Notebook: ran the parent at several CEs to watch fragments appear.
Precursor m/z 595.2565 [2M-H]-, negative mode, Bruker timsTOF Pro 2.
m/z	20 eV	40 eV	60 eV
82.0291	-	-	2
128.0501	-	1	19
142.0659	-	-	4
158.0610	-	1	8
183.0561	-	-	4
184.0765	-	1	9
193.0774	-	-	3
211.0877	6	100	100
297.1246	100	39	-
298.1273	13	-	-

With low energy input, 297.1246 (C17H17N2O3-) is the prominent product ion; with high energy input, 211.0877 (C13H11N2O-) is.
FRAGMENTS: 297.1246 C17H17N2O3-; 211.0877 C13H11N2O-; 128.0501 C9H6N-
FORMULA: C17H18N2O3
SMILES: C(=O)(c1ccc2ncccc2c1)N(CC(C)C(=O)O)C1CC1
